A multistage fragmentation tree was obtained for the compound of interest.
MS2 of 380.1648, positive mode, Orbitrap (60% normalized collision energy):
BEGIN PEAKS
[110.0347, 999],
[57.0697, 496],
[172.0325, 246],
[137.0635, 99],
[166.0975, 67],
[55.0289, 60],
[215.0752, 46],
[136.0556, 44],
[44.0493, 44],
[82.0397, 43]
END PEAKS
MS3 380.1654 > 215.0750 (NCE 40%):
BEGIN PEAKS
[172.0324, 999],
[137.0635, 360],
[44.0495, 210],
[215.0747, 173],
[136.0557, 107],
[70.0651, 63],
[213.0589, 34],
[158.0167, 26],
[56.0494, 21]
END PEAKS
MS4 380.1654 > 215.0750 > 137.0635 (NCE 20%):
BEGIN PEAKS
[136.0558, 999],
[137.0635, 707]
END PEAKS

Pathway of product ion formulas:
C18H24ClFN5O+ -(C8H11N3O)-> C10H13ClFN2+ -(C2H5ClN)-> C8H8FN+
So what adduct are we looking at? [M+H]+. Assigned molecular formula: C18H23ClFN5O. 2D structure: CC(C)Cn1cc(NC(=O)N2CCN(c3ccc(F)cc3Cl)CC2)cn1.
